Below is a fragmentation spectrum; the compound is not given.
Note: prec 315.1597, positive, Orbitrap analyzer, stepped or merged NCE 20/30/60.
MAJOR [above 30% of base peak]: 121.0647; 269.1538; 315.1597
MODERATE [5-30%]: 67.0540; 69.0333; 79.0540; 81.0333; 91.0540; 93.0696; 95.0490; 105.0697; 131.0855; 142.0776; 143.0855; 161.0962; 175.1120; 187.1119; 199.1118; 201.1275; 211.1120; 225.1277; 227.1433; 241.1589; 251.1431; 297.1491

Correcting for [M+H]+, the parent compound comes out at 315.1597 - 1.0073 = 314.1524 Da.
5 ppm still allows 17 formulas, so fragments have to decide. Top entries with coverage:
C12H22N6O2S -0.2 ppm, 75%
C19H22O4 +2.0 ppm, 100%
C14H23ClN4O2 +4.7 ppm, 83%
Anyone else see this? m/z 251.1431 fits C18H19O+ from C19H22O4 but nothing from C14H23ClN4O2.
Most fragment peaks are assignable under C19H22O4, so it is kept (+2.0 ppm, RDBE 9).
Fragment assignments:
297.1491 C19H21O3+, loss of water (H2O)
269.1538 C18H21O2+, loss of CH2O2
251.1431 C18H19O+, loss of CH4O3
241.1589 C17H21O+, loss of C2H2O3
121.0647 C8H9O+, loss of C11H14O3
105.0697 C8H9+, loss of C11H14O4
81.0333 C5H5O+, loss of C14H18O3
Product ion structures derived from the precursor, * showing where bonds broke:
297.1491 *CC1(C(=O)C(*)c2ccoc2)C(C)CCC2C(C)=CC(=O)CC21
121.0647 *CC1C(C)=CC(=O)CC1*
The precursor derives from cis-Dehydrocrotonin (C19H22O4), SMILES CC1=CC(=O)CC2C1CCC(C)C21COC(c2ccoc2)C1=O.
Which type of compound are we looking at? Prenol lipids / Diterpenoids
